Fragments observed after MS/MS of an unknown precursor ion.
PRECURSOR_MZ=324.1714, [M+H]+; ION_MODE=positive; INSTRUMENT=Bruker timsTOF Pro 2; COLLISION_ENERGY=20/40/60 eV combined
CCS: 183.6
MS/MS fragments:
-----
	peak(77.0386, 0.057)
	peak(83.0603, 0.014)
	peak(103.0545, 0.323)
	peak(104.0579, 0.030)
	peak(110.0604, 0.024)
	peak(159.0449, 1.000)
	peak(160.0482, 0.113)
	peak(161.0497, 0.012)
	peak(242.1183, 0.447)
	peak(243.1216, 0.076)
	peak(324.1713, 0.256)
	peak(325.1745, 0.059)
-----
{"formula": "C19H21N3O2", "groups": "amide, benzene ring, piperidine, furan, imidazole", "smiles": "n1ccn(C2CCCN(C(=O)c3cc4cc(C)ccc4o3)C2)c1C", "name": "1-(5-methyl-1-benzofuran-2-carbonyl)-3-(2-methyl-1H-imidazol-1-yl)piperidine"}
